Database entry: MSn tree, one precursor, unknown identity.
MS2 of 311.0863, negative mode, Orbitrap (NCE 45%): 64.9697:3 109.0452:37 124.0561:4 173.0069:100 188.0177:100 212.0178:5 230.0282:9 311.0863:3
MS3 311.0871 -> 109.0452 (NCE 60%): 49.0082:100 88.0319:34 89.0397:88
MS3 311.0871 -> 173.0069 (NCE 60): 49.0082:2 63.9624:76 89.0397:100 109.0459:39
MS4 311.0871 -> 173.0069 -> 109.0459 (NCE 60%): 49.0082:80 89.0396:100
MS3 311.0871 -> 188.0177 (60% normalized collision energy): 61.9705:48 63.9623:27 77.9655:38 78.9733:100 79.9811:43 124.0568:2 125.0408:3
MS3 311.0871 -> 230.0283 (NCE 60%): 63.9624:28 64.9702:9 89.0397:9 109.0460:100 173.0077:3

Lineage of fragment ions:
C14H16FN2O3S- -(C7H10N2O3S)-> C7H6F-
- So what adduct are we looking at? [M-H]-
- Deduce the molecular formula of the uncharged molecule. C14H17FN2O3S
- SMILES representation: Cc1cc(F)ccc1S(=O)(=O)NCC(O)c1cccn1C
